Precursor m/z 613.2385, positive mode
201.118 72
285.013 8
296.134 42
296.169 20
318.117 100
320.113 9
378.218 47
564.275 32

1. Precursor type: [2M+Na]+
2. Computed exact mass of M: 295.1242
3. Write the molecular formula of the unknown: C15H21NO3S
4. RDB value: 6
5. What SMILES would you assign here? CS(=O)(=O)CCC(=O)NC(Cc1ccccc1)C1CC1
6. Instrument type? Bruker timsTOF Pro 2
7. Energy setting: 40 eV
8. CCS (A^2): 224.8
